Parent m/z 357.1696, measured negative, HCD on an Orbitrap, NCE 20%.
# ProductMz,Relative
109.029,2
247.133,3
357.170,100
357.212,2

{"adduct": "[M-H]-", "candidate_formulas": "C16H26F4O4 (+0.4 ppm), C12H25F3N6OS (+1.7 ppm), C21H26O5 (-3.2 ppm), C17H22N6O3 (+4.3 ppm), C15H24F2N6S (+4.9 ppm); 30 CHNOPSFCl formulas within 5 ppm", "formula": "C21H26O5", "class": "Organic oxygen compounds > Organooxygen compounds", "smiles": "O=C(CCCCCCCCc1ccc(O)c(O)c1)c1c(O)cccc1O", "name": "Malabaricone C", "main_genus": "Myristica"}
